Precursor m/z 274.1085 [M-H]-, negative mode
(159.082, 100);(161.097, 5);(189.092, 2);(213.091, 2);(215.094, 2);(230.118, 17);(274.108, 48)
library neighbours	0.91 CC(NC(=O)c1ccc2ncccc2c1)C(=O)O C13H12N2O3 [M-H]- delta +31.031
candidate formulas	C15H17NO4 (+0.1 ppm), C10H18ClN5O2 (+3.2 ppm), C10H17F4NO3 (+4.8 ppm), C13H16F3NO2 (+9.0 ppm); 19 CHNOPSFCl formulas within 10 ppm
formula	C15H17NO4
smiles	Cc1ccc(C)c2oc(C(=O)NC(C)C(=O)O)c(C)c12
instrument	Bruker timsTOF Pro 2
collision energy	20 eV
ccs	173.1
